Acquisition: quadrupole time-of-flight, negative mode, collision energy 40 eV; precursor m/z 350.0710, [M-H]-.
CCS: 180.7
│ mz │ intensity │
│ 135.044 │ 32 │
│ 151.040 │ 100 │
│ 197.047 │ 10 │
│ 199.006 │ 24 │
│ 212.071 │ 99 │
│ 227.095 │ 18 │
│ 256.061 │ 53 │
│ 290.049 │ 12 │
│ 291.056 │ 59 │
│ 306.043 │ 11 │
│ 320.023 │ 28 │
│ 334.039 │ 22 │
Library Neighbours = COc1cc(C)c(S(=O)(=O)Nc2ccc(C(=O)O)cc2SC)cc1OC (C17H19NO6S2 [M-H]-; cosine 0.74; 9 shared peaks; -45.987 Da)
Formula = C16H17NO6S
Fragments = 334.039 C15H12NO6S-, 320.023 C14H10NO6S-, 306.043 C14H12NO5S-, 291.056 C14H13NO4S-, 290.049 C14H12NO4S-, 199.006 C8H7O4S-, 135.044 C8H7O2-
Smiles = COc1cc(C)c(S(=O)(=O)Nc2ccc(C(=O)O)cc2)cc1OC
